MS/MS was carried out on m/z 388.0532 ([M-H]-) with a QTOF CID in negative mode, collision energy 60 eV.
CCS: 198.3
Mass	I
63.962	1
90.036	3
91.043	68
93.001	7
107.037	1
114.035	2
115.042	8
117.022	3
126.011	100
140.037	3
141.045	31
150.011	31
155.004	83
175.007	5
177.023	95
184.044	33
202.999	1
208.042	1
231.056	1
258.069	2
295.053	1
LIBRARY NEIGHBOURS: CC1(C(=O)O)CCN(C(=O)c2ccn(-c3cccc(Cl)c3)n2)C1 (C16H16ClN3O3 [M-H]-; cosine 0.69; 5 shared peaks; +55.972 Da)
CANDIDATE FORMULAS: C18H16ClN3O3S (+1.0 ppm), C14H17FN3O5PS (-1.5 ppm), C16H12F5N3OS (-4.2 ppm), C10H12ClF4N7O3 (-5.5 ppm), C12H14F3NO10 (+9.0 ppm); 183 CHNOPSFCl formulas within 10 ppm
FORMULA: C18H16ClN3O3S
FRAGMENTS: 184.044 C8H10NO2S-, 177.023 C9H6ClN2-, 175.007 C9H4ClN2-, 141.045 C9H5N2-, 93.001 C2H5O2S-, 91.043 C6H5N-
SMILES: CCS(=O)(=O)c1cccc(NC(=O)c2cnn(-c3cccc(Cl)c3)c2)c1
